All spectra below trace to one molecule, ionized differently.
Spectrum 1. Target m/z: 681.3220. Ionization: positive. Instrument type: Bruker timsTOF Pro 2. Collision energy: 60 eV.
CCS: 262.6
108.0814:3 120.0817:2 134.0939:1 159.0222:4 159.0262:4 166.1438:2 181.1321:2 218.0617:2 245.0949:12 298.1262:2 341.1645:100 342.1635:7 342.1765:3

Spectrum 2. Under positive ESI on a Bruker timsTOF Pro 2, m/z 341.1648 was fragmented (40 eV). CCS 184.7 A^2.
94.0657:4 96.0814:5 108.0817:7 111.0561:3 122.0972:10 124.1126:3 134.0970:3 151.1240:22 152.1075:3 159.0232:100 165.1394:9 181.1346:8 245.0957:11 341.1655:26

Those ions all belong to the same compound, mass 340.1574 from 681.3220 as [2M+H]+, 340.1575 from 341.1648 as [M+H]+.
1. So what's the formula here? C15H24N4O3S
2. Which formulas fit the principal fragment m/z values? from the [M+H]+ precursor, 245.0957 C10H17N2O3S+; 181.1346 C10H17N2O+; 165.1394 C10H17N2+; 151.1240 C9H15N2+; 122.0972 C8H12N+
3. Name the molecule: (3aR,6aS)-1-[(1,3-dimethyl-1H-pyrazol-4-yl)sulfonyl]-hexahydrospiro[furo[3,4-b]pyrrole-3,4'-piperidine]
4. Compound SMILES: C1CC2(CCN1)CN(S(=O)(=O)c1cn(C)nc1C)C1COCC12
